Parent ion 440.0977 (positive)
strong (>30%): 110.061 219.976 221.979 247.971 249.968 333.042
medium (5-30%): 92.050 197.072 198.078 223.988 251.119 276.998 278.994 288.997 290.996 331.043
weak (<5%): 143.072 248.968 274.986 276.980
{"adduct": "[M+H]+", "neutral_mass": "439.0895", "formula": "C22H22BrN3O2", "fragments": "331.043 C16H16BrN2O+; 247.971 C11H7BrNO+; 221.979 C9H7BrN2+; 219.976 C10H7BrN+; 110.061 C6H8NO+", "rdbe": "13", "smiles": "Cc1ccc(OC2CCN(C(=O)c3cc(C)nc4ccc(Br)cc34)CC2)nc1", "instrument": "Bruker timsTOF Pro 2", "collision_energy": "40 eV", "ccs": "207.1"}
